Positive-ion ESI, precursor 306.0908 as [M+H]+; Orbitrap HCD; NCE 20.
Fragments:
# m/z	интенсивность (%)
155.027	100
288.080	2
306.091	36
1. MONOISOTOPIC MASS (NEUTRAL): 305.0834
2. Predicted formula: C14H15N3O3S
3. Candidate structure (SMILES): Cn1ccnc1SCC(=O)Nc1ccc2c(c1)OCCO2
